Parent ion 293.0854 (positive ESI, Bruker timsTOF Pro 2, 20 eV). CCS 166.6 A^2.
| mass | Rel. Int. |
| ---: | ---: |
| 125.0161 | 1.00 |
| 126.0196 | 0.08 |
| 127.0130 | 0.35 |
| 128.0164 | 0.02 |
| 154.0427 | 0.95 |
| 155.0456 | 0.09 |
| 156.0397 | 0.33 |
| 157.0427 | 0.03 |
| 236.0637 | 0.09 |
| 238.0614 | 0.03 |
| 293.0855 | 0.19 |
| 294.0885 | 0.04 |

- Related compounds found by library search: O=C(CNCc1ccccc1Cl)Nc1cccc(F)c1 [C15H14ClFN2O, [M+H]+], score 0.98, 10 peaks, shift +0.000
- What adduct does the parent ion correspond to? [M+H]+
- MONOISOTOPIC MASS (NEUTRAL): 292.0779
- Elemental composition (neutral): C15H14ClFN2O
- Structural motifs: amide, secondary amine, benzene ring, aryl fluoride, aryl chloride
- Structure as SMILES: O=C(CNCc1ccccc1Cl)Nc1ccc(F)cc1
